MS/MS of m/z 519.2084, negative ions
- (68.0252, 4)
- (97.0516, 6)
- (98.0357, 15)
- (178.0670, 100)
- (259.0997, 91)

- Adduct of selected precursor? [2M-H]-
- What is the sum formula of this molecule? C13H13FN4O
- Annotate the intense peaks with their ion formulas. 259.0997 C13H12FN4O-; 178.0670 C10H9FNO-; 97.0516 C3H5N4-; 68.0252 C2H2N3-
- Proposed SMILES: O=C(NCc1ncn[nH]1)C1CC1c1ccc(F)cc1
- Which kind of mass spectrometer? Bruker timsTOF Pro 2
- CE: 60 eV
- Collision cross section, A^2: 221.8
